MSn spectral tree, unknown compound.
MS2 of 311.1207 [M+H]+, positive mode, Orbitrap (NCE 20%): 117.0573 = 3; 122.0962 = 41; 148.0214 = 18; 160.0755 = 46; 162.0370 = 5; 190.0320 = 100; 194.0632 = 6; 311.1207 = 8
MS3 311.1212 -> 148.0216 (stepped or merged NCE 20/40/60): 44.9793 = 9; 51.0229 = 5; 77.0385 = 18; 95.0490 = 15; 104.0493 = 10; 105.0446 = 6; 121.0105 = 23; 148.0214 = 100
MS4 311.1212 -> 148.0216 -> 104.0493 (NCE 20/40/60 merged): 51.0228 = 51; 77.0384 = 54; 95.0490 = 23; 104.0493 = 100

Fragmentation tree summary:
C18H19N2OS+ -(C10H13NO)-> C8H6NS+ -(CS)-> C7H6N+
{"formula": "C18H18N2OS", "smiles": "Cc1cc(C)cc(NC(=O)CSc2c[nH]c3ccccc23)c1", "name": "N-(3,5-dimethylphenyl)-2-(1H-indol-3-ylsulfanyl)acetamide"}
